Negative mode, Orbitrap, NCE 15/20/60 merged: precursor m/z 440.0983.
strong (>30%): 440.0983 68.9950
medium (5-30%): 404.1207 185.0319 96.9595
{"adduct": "[M+Cl]-", "neutral_mass": "405.1300", "formula": "C20H18F3N3O3", "fragments": "404.1207 C20H17F3N3O3-", "rdbe": "12", "groups": "amide, benzene ring, imidazole, trifluoromethyl", "smiles": "O=C(Cn1c(C(F)(F)F)nc2ccccc21)NCc1ccc2c(c1)OCCCO2", "name": "N-[(3,4-DIHYDRO-2H-1,5-BENZODIOXEPIN-7-YL)METHYL]-2-[2-(TRIFLUOROMETHYL)-1H-1,3-BENZODIAZOL-1-YL]ACETAMIDE"}
